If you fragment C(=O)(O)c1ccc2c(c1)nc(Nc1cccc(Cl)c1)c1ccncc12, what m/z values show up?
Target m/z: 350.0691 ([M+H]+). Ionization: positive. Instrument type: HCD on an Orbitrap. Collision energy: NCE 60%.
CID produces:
127.0180	0.10;
140.0493	0.08;
146.0956	0.15;
147.0997	0.19;
152.0495	0.08;
167.0604	0.11;
170.0602	0.24;
179.0605	0.74 C12H7N2+;
180.0556	0.09;
195.0552	0.22 C12H7N2O+;
197.0707	0.22 C12H9N2O+;
205.0398	0.07 C13H5N2O+;
223.0503	0.67 C13H7N2O2+;
241.0607	1.00;
270.1025	0.15 C18H12N3+;
314.0923	0.55 C19H12N3O2+;
350.0686	0.32 C19H13ClN3O2+
